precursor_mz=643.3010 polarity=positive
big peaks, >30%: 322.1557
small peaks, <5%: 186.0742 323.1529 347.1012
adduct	[2M+H]+
formula	C19H19N3O2
instrument	Bruker timsTOF Pro 2
collision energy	20 eV
ccs	245.3
